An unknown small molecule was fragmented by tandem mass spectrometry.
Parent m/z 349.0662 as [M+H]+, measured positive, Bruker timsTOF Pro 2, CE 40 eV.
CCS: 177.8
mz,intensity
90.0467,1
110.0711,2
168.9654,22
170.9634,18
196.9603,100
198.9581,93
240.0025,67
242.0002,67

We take [M+H]+, so the intact neutral weighs 349.0662 - 1.0073 = 348.0589 Da.
Elemental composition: C15H17BrN4O, +1.0 ppm, RDBE 9.
Going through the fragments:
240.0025 C10H11BrNO+, loss of C5H7N3
196.9603 C8H6BrO+, loss of C7H12N4
168.9654 C7H6Br+, loss of C8H12N4O
Candidate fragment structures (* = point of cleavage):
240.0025 *CCNC(=O)c1cc(C)cc(Br)c1
196.9603 *C(=O)c1cc(C)cc(Br)c1
168.9654 *c1cc(C)cc(Br)c1
Result: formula C15H17BrN4O, SMILES Cc1cc(Br)cc(C(=O)NCCn2cnnc2C2CC2)c1
